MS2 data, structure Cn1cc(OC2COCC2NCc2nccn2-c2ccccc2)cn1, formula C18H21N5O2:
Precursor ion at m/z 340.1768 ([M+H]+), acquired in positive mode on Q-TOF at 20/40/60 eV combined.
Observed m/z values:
strong (>30%): 157.076
medium (5-30%): 103.055 130.065 145.076 156.068 340.177
weak (<5%): 104.051 116.050
